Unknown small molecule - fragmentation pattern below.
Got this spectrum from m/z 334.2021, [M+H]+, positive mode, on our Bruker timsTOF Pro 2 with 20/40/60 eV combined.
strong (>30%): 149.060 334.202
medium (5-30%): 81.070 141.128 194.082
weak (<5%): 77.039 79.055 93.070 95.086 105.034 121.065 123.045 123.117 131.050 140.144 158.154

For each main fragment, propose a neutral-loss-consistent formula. 194.082 C10H12NO3+; 149.060 C9H9O2+; 141.128 C9H17O+; 123.045 C7H7O2+; 81.070 C6H9+
The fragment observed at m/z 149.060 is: C9H9O2+
Neutral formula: C19H27NO4
Annotation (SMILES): CC(C)CC1OCCCC1NC(=O)Cc1ccc2c(c1)OCCO2
